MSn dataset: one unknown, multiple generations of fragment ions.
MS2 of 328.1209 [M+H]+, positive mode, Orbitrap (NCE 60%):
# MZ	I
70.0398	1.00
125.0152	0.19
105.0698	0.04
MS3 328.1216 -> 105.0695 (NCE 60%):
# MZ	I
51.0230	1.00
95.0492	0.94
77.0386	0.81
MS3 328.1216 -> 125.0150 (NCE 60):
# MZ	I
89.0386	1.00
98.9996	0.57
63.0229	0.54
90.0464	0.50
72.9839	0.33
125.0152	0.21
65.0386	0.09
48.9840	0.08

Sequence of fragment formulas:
C18H19ClN3O+ -(C10H10ClN3O)-> C8H9+
C18H19ClN3O+ -(C11H13N3O)-> C7H6Cl+
Formula: C18H18ClN3O
Smiles: c1cc(Cl)ccc1CC(n1cncn1)C(C)(O)c1ccccc1
Name: Brassinazole
